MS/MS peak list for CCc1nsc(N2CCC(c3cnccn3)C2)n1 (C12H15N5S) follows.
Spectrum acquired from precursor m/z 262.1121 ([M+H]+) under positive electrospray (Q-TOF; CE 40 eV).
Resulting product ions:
strong (>30%): 131.061 133.076 146.072 147.079 119.061 118.053
medium (5-30%): 121.077 175.098 180.060 148.087 88.022 165.049 115.033 142.044 207.070 107.061 262.113 87.002
weak (<5%): 161.082 81.045
Ion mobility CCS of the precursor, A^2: 159.6
